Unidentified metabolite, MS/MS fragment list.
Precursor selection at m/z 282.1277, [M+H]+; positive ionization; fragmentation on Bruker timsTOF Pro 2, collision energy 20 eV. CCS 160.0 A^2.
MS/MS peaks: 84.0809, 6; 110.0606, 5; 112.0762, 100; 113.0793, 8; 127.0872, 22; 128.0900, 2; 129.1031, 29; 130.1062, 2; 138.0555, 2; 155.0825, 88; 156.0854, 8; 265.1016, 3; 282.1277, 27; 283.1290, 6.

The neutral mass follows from [M+H]+ as 282.1277 - 1.0073 = 281.1204 Da.
Filtering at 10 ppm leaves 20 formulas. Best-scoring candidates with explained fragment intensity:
C10H20FN3O3S -1.8 ppm, 89%
C13H19N3O2S +2.2 ppm, 91%
C10H17F2N3O4 +6.1 ppm, 89%
Both C13H19N3O2S and C10H17F2N3O4 annotate the same product ions, yet the formula is C13H19N3O2S (+2.2 ppm, RDBE 6).
How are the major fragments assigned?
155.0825 C7H11N2O2+, loss of C6H9NS
129.1031 C6H13N2O+, loss of C7H7NOS
127.0872 C6H11N2O+, loss of C7H9NOS
112.0762 C6H10NO+, loss of C7H10N2OS
84.0809 C5H10N+, loss of C8H10N2O2S; tetrahydropyridinium (piperidine type)
Structure: NC(=O)C1CCN(C(=O)NCCc2ccsc2)CC1 (C13H19N3O2S).
